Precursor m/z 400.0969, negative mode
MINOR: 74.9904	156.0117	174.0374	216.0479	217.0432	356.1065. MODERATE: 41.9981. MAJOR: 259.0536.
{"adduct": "[M-H]-", "formula": "C19H19N3O5S", "precursor_ion": "C19H18N3O5S-", "fragments": "259.0536 C13H11N2O2S-, 41.9981 CNO-", "class": "Amino acids, peptides, and analogues", "smiles": "Cc1onc(-c2ccccc2)c1C(=O)NC1C(=O)N2C1SC(C)(C)C2C(=O)O", "name": "oxacillin", "instrument": "Orbitrap ID-X", "collision_energy": "20% (normalized)"}
